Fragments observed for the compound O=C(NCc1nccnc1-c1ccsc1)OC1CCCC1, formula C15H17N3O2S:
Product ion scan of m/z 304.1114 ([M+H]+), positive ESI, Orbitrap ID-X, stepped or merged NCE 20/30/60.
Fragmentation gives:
mz,intensity
131.060,120
134.006,69
148.022,41
152.016,182
175.032,999
192.059,876
236.049,197
304.111,61
